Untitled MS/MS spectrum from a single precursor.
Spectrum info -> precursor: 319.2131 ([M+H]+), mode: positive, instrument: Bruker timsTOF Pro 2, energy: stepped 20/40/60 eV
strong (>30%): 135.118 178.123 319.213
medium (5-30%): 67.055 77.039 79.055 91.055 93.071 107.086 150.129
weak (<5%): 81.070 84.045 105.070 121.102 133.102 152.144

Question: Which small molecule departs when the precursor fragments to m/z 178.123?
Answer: C6H11N3O
Question: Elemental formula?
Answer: C17H26N4O2
Question: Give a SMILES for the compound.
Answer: CCC(NC(=O)N1CC2CC3CC(C2)CC1C3)c1noc(C)n1
